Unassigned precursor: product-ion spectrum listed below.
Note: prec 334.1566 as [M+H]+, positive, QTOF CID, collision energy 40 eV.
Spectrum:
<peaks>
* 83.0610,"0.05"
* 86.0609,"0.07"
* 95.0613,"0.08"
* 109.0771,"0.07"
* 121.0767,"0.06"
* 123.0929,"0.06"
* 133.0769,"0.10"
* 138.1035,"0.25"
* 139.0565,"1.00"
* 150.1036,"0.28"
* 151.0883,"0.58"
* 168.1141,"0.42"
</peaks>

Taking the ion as [M+H]+, the neutral mass is 334.1566 - 1.0073 = 333.1493 Da.
46 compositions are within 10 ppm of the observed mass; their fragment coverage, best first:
C17H20FN3O3 +1.4 ppm, 100%
C14H21F2N3O4 -2.1 ppm, 100%
C12H20F5N3O2 +5.3 ppm, 100%
C17H23N3O2S -5.3 ppm, 100%
The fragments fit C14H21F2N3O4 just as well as C17H20FN3O3, but the true formula is C17H20FN3O3 (+1.4 ppm, RDBE 9).
Interpreting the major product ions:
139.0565 C8H8FO+, loss of C9H13N3O2
86.0609 C4H8NO+, loss of C13H13FN2O2
83.0610 C4H7N2+, loss of C13H14FNO3
Substructure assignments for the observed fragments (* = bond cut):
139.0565 *Cc1ccc(OC)c(F)c1
86.0609 *NC1CCOC1*
83.0610 *c1ccnn1C
Structure: COc1ccc(CC(=O)NC2CCOC2c2ccnn2C)cc1F (C17H20FN3O3).
